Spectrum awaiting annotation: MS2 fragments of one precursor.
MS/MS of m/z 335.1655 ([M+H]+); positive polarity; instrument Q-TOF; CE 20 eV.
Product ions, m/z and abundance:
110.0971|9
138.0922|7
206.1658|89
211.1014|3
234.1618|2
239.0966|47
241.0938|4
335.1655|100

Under [M+H]+, neutral M equals 335.1655 - 1.0073 = 334.1582 Da.
Within 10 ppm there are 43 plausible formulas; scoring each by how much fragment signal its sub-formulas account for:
C16H28Cl2N2O +1.1 ppm, 98%
C12H23FN6O2S -1.5 ppm, 100%
C15H22N6OS +1.9 ppm, 100%
C13H27N4O2PS -3.0 ppm, 100%
C14H26N2O5S +5.9 ppm, 99%
Fragment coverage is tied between C15H22N6OS and C12H23FN6O2S; the assignment is C15H22N6OS (+1.9 ppm, RDBE 8).
Major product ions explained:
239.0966 C10H15N4OS+, loss of C5H8N2
206.1658 C12H20N3+, loss of C3H3N3OS
138.0922 C8H12NO+, loss of C7H11N5S
110.0971 C7H12N+, loss of C8H11N5OS
The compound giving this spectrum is 2-{2-[(3,5-dimethyl-1H-pyrazol-1-yl)methyl]piperidin-1-yl}-N-(1,3,4-thiadiazol-2-yl)acetamide, C15H22N6OS, SMILES Cc1cc(C)n(CC2CCCCN2CC(=O)Nc2nncs2)n1.
